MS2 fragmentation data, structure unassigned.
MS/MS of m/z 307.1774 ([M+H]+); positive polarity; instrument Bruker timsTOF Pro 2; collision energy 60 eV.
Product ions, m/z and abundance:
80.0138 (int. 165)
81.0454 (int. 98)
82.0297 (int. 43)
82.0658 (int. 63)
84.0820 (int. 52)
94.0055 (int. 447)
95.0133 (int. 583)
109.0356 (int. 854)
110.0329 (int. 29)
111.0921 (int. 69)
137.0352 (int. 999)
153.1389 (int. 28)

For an [M+H]+ ion, the uncharged species has mass 307.1774 - 1.0073 = 306.1701 Da.
Candidates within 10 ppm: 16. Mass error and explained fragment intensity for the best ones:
C12H23FN4O4 -0.7 ppm, 49%
C15H22N4O3 +3.0 ppm, 99%
C10H23ClN8O +5.8 ppm, 69%
Final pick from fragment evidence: C15H22N4O3, at +3.0 ppm, RDBE 7.
Here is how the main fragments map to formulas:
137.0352 C6H5N2O2+, loss of C9H18N2O
111.0921 C6H11N2+, loss of C9H12N2O3
84.0820 C5H10N+, loss of C10H13N3O3; tetrahydropyridinium (piperidine type)
82.0658 C5H8N+, loss of C10H15N3O3
82.0297 C4H4NO+, loss of C11H19N3O2
81.0454 C4H5N2+, loss of C11H18N2O3
80.0138 C4H2NO+, loss of C11H21N3O2
Candidate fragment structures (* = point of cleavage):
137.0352 *C(=O)c1ccc(=O)n(C)n1
84.0820 *C1CCCN(*)C1
82.0658 *C1CCCN(*)C1
The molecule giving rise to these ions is C(CC)NC(=O)C1CCCN(C(=O)c2ccc(=O)n(C)n2)C1 (C15H22N4O3).
